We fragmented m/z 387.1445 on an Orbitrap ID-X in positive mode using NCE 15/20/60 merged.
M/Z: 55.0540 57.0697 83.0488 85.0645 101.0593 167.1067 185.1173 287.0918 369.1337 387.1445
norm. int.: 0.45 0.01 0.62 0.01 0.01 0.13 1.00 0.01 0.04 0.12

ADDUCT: [M+H]+
FORMULA: C21H22O7
NP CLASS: Shikimates and Phenylpropanoids / Coumarins
SMILES: c12cc3oc(=O)ccc3c(OCC(OC(=O)C(C)=CC)C(C)(C)O)c1cco2
NAME: Ostruthol
